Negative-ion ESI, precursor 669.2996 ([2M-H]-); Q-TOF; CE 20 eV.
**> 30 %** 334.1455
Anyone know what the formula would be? C18H22FNO4.
